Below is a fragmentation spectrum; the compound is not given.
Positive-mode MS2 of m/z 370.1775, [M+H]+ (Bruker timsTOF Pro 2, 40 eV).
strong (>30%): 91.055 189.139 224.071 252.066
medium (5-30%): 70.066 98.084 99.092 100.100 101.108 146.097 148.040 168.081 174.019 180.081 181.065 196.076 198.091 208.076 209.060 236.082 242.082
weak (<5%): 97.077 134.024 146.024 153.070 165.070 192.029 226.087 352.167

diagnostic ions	91.055 = benzyl/tropylium
formula	C20H23N3O4
rdbe	11
groups	carboxylic acid, amide, phenol, tertiary amine, benzene ring, piperazine
smiles	CN1CCN(C(C(=O)Nc2ccc(O)c(C(=O)O)c2)c2ccccc2)CC1
